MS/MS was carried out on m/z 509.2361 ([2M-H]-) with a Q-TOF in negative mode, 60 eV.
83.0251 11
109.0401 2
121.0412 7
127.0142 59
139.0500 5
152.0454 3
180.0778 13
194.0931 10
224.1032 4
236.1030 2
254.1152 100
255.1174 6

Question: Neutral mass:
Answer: 255.1219
Question: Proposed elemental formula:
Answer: C11H17N3O4
Question: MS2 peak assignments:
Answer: 254.1152 C11H16N3O4-; 194.0931 C9H12N3O2-; 180.0778 C8H10N3O2-; 139.0500 C6H7N2O2-; 83.0251 C3H3N2O-
Question: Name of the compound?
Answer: 5-[6-(hydroxymethyl)-2,2-dimethylmorpholine-4-carbonyl]-2,3-dihydro-1H-pyrazol-3-one
Question: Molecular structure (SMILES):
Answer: CC1(C)CN(C(=O)c2cc(=O)[nH][nH]2)CC(CO)O1
